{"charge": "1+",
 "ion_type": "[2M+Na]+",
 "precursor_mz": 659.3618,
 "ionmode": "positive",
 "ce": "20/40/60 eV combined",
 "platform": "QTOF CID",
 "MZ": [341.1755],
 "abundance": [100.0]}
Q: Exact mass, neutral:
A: 318.1856
Q: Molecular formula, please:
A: C17H23FN4O
